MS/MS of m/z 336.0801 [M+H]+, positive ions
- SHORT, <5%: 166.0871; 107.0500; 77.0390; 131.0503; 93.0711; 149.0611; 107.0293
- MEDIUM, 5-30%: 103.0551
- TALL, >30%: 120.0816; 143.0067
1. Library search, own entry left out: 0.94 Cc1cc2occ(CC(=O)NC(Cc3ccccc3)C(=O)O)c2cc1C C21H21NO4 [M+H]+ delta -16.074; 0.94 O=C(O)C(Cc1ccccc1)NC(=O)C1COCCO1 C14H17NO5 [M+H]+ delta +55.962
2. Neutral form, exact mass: 335.0724
3. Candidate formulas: C17H15ClFNO3 (+1.1 ppm), C13H8F3N7O (-4.2 ppm), C12H21ClF3NS2 (-8.3 ppm); 89 CHNOPSFCl formulas within 10 ppm
4. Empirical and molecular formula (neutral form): C17H15ClFNO3
5. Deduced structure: O=C(Cc1c(F)cccc1Cl)NC(Cc1ccccc1)C(=O)O
6. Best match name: (2R)-2-[2-(2-chloro-6-fluorophenyl)acetamido]-3-phenylpropanoic acid
7. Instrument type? Bruker timsTOF Pro 2
8. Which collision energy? 40 eV
9. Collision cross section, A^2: 167.1
